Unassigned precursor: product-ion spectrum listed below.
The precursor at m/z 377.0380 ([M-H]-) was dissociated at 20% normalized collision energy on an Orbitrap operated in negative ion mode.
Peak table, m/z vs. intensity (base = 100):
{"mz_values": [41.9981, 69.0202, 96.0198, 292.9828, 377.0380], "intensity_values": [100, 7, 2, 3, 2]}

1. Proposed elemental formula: C14H15BrN6O2
2. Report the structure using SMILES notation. CC(C)C(Oc1ccc(Br)cc1)c1noc(Cn2cnnn2)n1
